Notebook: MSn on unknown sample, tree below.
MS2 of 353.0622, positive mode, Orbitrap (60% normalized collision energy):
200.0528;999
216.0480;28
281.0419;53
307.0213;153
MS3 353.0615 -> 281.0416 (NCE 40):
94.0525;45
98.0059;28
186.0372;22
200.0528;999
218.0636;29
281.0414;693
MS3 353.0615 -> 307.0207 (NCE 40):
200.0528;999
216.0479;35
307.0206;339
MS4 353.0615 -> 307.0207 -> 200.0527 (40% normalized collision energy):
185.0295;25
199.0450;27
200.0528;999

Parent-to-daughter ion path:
C15H17N2O4S2+ -(C3H4O2)-> C12H13N2O2S2+
C15H17N2O4S2+ -(C2H6O)-> C13H11N2O3S2+ -(CHNO3S)-> C12H10NS+
{"adduct": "[M+H]+", "formula": "C15H16N2O4S2", "smiles": "CCOC(=O)NS(=O)(=O)c1cnccc1Sc1cccc(C)c1"}
